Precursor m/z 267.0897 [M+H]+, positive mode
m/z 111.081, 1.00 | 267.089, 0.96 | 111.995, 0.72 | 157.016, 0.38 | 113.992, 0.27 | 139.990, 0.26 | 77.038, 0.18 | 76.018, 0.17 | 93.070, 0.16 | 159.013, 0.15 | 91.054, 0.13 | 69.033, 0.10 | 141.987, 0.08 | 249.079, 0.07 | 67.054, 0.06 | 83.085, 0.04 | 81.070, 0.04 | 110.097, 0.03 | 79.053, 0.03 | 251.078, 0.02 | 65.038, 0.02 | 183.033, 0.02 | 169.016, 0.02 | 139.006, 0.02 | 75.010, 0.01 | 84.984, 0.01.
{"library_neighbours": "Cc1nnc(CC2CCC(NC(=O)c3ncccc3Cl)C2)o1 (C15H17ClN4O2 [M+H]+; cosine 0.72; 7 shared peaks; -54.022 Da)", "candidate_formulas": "C13H15ClN2O2 (+0.8 ppm), C9H16FN2O4P (-2.8 ppm), C9H13F3N4S (+4.2 ppm), C11H14N4O2S (-5.0 ppm), C10H15FO7 (+8.4 ppm); 25 CHNOPSFCl formulas within 10 ppm", "formula": "C13H15ClN2O2", "precursor_ion": "C13H16ClN2O2+", "fragments": "157.016 C6H6ClN2O+, 139.990 C6H3ClNO+, 111.995 C5H3ClN+, 111.081 C7H11O+, 93.070 C7H9+, 91.054 C7H7+, 77.038 C6H5+, 76.018 C5H2N+", "smiles": "c1cc(Cl)cnc1C(=O)NC1CC2OCCCC12", "instrument": "Bruker timsTOF Pro 2", "collision_energy": "20/40/60 eV combined", "ccs": "156.3"}
